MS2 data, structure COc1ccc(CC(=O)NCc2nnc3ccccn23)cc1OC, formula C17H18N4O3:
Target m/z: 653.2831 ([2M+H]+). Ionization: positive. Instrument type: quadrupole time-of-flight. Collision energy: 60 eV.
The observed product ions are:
mz: 120.0549, rel_int: 0.28, assignment: C6H6N3+
mz: 132.0558, rel_int: 0.93, assignment: C7H6N3+
mz: 149.0827, rel_int: 1.00, assignment: C7H9N4+
mz: 150.0816, rel_int: 0.03
mz: 151.0757, rel_int: 0.20, assignment: C9H11O2+
mz: 327.1457, rel_int: 0.02, assignment: C17H19N4O3+
CCS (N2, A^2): 238.0
